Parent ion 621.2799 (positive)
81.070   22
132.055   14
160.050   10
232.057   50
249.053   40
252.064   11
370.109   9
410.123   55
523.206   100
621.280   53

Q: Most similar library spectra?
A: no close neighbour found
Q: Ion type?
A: [M+H]+
Q: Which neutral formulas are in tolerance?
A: C18H45ClF3N10O4PS (+0.3 ppm), C33H35F3N6O3 (+0.6 ppm), C20H45N8O10PS (+1.5 ppm), C34H43ClF2O6 (+1.6 ppm); 312 CHNOPSFCl formulas within 5 ppm
Q: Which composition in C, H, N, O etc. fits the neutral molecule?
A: C33H35F3N6O3
Q: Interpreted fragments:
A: 523.206 C27H26F3N6O2+; 410.123 C21H15F3N5O+; 132.055 C7H6N3+; 81.070 C6H9+
Q: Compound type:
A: Organoheterocyclic compounds > Benzimidazoles
Q: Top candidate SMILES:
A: CC(C)CCNC(=O)c1ccc2c(c1)nc(Nc1n[nH]c3ccc(-c4ccccc4OC(F)(F)F)cc13)n2C1CCC(O)CC1
Q: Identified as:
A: IRAK inhibitor 4
Q: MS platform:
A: Orbitrap ID-X
Q: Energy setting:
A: stepped or merged NCE 20/45/60
